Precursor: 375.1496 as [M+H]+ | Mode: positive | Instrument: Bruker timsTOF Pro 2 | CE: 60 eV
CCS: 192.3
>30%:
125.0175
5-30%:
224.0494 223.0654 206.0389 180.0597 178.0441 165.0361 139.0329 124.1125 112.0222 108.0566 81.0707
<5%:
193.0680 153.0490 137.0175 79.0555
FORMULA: C18H22N4O3S
SMILES: n1cc(-c2nc(C)c(C(=O)N3C(C(=O)O)CC4CCCCC43)s2)cn1C
NAME: 1-[4-methyl-2-(1-methyl-1H-pyrazol-4-yl)-1,3-thiazole-5-carbonyl]-octahydro-1H-indole-2-carboxylic acid
